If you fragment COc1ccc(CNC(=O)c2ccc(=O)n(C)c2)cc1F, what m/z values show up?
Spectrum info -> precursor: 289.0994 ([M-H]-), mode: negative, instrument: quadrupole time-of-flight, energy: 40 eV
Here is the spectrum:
ProductMz,rel. int.
107.037,32
108.046,56
125.041,15
136.021,81
138.036,100
165.024,13
216.047,40
273.069,44
